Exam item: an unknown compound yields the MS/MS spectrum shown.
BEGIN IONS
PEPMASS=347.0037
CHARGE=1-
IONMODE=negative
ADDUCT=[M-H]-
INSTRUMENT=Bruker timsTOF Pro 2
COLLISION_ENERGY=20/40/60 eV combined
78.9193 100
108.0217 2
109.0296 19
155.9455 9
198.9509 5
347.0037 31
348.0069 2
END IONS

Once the [M-H]- adduct is accounted for, M = 347.0037 + 1.0073 = 348.0110 Da.
Allowing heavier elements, C15H13BrN2O3 fits at +0.1 ppm (RDBE 10).
Going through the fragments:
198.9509 C6H4BrN2O-, loss of C9H8O2
155.9455 C5H3BrN-, loss of C10H9NO3
109.0296 C6H5O2-, loss of C9H7BrN2O
78.9193 Br-, loss of C15H12N2O3; bromide
Fragment-to-structure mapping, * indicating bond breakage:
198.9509 *NC(=O)c1ccncc1Br
155.9455 *c1ccncc1Br
109.0296 *Oc1ccccc1O*
Identified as O=C(NCC1COc2ccccc2O1)c1ccncc1Br (molecular formula C15H13BrN2O3).
